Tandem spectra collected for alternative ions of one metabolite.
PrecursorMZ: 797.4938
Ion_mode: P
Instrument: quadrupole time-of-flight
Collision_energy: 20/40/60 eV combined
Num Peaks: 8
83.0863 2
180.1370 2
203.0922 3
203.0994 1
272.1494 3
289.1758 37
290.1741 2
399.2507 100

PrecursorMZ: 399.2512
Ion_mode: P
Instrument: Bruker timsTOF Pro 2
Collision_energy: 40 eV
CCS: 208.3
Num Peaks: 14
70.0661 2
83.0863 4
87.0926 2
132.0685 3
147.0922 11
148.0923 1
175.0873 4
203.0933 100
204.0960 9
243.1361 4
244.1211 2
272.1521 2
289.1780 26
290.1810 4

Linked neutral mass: 398.2433 from 797.4938 as [2M+H]+; 398.2439 from 399.2512 as [M+H]+
formula	C21H30N6O2
fragments	from the [2M+H]+ precursor, 399.2507 C21H31N6O2+; 289.1758 C14H21N6O+; 272.1494 C14H18N5O+
smiles	Cc1nn(C)c(C)c1-c1cc(C(=O)NC2CCN(C(=O)C3CCCCC3)C2)[nH]n1
